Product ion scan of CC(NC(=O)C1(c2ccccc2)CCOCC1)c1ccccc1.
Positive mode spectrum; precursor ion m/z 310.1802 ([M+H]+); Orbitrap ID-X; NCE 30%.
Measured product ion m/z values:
abundant, 30-100% | 105.0696 [C8H9+], 161.0960 [C11H13O+]
less abundant, 5-30% | 143.0854 [C11H11+]
low abundance, 0-5% | 91.0539 [C7H7+], 206.1179 [C12H16NO2+], 117.0696 [C9H9+], 131.0854 [C10H11+]
